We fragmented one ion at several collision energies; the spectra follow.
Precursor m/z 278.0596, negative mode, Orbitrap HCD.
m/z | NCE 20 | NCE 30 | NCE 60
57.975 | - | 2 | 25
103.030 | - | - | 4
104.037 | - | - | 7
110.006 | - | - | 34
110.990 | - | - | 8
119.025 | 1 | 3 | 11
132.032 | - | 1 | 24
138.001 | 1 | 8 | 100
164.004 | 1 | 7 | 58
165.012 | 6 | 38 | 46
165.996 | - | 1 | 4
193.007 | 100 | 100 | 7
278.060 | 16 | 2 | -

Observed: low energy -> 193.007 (C8H5N2O2S-) base peak; high energy -> 138.001 (C6H4NOS-) base peak.
Ionization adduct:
[M-H]-
Fragment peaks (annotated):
193.007 C8H5N2O2S-; 165.012 C7H5N2OS-; 164.004 C7H4N2OS-; 138.001 C6H4NOS-
Write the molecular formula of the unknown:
C12H13N3O3S
SMILES:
CC(C)NC(=O)Nc1nc2cc3c(cc2s1)OCO3
